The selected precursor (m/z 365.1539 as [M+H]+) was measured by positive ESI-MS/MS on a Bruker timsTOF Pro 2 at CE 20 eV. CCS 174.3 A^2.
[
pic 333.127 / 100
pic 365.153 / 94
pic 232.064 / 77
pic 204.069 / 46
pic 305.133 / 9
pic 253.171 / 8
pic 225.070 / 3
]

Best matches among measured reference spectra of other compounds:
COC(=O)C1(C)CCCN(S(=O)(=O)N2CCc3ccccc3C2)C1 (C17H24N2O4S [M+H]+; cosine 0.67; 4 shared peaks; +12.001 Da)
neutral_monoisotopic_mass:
364.1457
Q: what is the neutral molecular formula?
C18H24N2O4S
Deduce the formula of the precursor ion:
C18H25N2O4S+
Fragment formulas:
333.127 C17H21N2O3S+; 305.133 C16H21N2O2S+; 232.064 C9H14NO4S+; 204.069 C8H14NO3S+
Which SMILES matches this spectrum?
COC(=O)C1CC2CCC1N(S(=O)(=O)N1CCc3ccccc3C1)C2
Compound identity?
methyl 2-(1,2,3,4-tetrahydroisoquinoline-2-sulfonyl)-2-azabicyclo[2.2.2]octane-6-carboxylate
